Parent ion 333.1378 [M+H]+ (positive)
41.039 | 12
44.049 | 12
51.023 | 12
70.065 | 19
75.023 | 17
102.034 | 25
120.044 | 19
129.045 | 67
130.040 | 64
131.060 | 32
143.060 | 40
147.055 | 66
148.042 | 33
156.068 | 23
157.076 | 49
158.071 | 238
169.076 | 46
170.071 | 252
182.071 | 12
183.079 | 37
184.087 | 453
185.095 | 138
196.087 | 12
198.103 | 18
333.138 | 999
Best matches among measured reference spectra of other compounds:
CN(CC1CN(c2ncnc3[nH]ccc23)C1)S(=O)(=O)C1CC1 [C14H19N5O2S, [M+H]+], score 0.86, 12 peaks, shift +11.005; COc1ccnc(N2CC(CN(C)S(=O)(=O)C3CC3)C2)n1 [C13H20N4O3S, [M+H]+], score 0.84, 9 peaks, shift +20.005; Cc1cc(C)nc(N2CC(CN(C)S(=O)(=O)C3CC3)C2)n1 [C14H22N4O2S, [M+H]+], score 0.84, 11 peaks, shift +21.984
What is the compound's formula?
C16H20N4O2S
Calculated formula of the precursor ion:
C16H21N4O2S+
MS2 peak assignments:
185.095 C11H11N3+, 184.087 C11H10N3+, 170.071 C10H8N3+, 169.076 C11H9N2+, 158.071 C9H8N3+, 157.076 C10H9N2+, 143.060 C9H7N2+, 129.045 C8H5N2+
Groups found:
sulfonamide, benzene ring
Write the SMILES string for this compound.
CN(CC1CN(c2cnc3ccccc3n2)C1)S(=O)(=O)C1CC1
Instrument:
Orbitrap ID-X, MSn scans merged into one pseudo-MS2
Collision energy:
stepped or merged NCE 20/40/45/60
